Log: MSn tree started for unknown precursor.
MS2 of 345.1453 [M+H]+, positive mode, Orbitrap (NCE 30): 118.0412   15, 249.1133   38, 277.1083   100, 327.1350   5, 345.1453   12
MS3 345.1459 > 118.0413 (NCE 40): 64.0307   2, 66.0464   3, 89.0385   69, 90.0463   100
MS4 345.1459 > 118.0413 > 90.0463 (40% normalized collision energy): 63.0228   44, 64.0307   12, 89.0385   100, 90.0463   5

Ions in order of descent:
C19H17N6O+ -(C11H11N6)-> C8H6O+ -(CO)-> C7H6+
1. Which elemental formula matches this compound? C19H16N6O
2. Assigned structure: c1cc(Cn2cccn2)ccc1C(=O)Nc1cc(-c2ccncc2)[nH]n1
